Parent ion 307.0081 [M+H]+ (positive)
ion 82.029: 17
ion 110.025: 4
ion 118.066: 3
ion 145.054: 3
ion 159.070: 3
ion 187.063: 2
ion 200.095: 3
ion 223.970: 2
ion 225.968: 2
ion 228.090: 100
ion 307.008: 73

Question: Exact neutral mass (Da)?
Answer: 306.0004
Question: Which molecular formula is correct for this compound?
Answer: C13H11BrN2O2
Question: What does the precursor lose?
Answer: Br (a bromine radical) to 228.090
Question: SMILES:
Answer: Cc1cc(C(=O)N2CCc3ccc(Br)cc32)on1
Question: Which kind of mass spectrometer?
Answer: Bruker timsTOF Pro 2
Question: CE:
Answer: 20 eV
Question: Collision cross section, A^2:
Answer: 158.8
